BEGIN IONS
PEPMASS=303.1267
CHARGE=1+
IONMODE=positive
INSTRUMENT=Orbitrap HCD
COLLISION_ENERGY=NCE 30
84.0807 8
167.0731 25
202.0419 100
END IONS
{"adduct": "[M+H]+", "neutral_mass": "302.1186", "formula": "C17H19ClN2O", "fragments": "202.0419 C12H9ClN+, 167.0731 C12H9N+, 84.0807 C5H10N+", "diagnostic_ions": "84.0807 = tetrahydropyridinium (piperidine type)", "smiles": "Clc1ccc(C(OC2CCNCC2)c2ccccn2)cc1"}
